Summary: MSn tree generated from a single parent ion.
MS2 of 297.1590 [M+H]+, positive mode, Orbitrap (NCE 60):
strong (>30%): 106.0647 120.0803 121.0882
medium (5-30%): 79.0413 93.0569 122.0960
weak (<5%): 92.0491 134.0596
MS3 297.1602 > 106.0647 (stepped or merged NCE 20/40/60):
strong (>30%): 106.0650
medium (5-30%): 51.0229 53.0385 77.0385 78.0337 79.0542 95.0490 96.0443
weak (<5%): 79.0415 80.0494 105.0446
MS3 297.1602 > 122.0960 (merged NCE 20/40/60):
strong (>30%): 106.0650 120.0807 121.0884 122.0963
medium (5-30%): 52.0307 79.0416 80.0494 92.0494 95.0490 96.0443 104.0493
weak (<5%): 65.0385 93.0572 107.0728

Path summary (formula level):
C18H21N2O2+ -(C11H13NO2)-> C7H8N+
C18H21N2O2+ -(C10H9NO2)-> C8H12N+
formula: C18H20N2O2
smiles: COc1ccc2c(c1)CCN2C(=O)C(C)(C)c1cccnc1
